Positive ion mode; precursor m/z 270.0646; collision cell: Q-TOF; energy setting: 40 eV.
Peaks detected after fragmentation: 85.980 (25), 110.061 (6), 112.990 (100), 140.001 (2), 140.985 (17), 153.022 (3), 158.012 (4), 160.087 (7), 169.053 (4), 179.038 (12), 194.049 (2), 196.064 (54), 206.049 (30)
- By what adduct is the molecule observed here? [M+H]+
- Possible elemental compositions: C8H15NO7S (+1.5 ppm), C11H12ClN3O3 (+2.2 ppm), C9H16FNO3S2 (+6.5 ppm); 27 CHNOPSFCl formulas within 10 ppm
- Write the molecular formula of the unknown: C11H12ClN3O3
- Precursor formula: C11H13ClN3O3+
- Key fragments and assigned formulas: 206.049 C10H9ClN3+, 196.064 C9H11ClN3+, 112.990 C4H2ClN2+
- Give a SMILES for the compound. O=C(NC1(C(=O)O)CCCC1)c1ncncc1Cl
